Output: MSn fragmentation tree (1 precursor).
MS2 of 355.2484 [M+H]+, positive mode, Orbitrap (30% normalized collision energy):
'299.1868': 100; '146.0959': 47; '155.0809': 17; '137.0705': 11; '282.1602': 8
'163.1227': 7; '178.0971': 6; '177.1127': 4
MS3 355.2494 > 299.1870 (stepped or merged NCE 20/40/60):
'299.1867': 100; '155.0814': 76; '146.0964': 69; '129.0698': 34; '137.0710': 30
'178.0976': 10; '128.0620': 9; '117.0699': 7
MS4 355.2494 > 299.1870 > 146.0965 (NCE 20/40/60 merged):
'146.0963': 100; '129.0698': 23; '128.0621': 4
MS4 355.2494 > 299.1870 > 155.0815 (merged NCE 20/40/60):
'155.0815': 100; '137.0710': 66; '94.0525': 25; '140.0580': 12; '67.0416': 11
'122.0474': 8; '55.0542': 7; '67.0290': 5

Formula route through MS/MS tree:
C21H31N4O+ -(C4H8)-> C17H23N4O+ -(C7H11N3O)-> C10H12N+
formula	C21H30N4O
smiles	CC(C)c1cc(C(=O)N2CC(N)C(c3ccccc3)C2)nn1C(C)(C)C
name	(3S,4R)-1-[1-tert-butyl-5-(propan-2-yl)-1H-pyrazole-3-carbonyl]-4-phenylpyrrolidin-3-amine
